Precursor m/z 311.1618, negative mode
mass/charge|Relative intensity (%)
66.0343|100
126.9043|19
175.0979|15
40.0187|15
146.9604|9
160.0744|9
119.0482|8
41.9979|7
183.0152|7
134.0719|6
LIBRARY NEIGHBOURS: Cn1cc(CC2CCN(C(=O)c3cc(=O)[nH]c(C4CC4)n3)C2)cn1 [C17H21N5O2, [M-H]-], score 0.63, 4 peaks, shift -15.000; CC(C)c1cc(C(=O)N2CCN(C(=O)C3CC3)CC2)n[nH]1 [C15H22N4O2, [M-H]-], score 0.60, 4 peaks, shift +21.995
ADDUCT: [M-H]-
NEUTRAL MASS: 312.1699
FORMULA: C16H20N6O
FRAGMENTS: 175.0979 C9H11N4-, 66.0343 C4H4N-, 40.0187 C2H2N-
DIAGNOSTIC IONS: 41.9979 = cyanate
GROUPS: amide; pyrazole
SMILES: Cc1nn(C)c(C)c1-c1cc(C(=O)NCCn2cccc2)[nH]n1
INSTRUMENT: Orbitrap ID-X
COLLISION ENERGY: NCE 60
